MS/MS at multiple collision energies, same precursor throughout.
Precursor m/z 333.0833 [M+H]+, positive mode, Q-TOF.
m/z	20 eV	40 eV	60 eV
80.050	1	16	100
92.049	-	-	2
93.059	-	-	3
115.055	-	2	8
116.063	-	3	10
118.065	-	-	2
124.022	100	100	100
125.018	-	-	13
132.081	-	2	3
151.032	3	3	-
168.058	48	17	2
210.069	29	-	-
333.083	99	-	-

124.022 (C6H6NS+) is most intense at low collision energy but is overtaken by 80.050 (C5H6N+) at high collision energy.
1. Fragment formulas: 210.069 C11H13ClNO+; 168.058 C9H11ClN+; 124.022 C6H6NS+; 116.063 C9H8+; 80.050 C5H6N+
2. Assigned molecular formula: C17H17ClN2OS
3. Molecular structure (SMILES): O=C(CSCc1ccncc1)NC1CC1c1ccccc1Cl
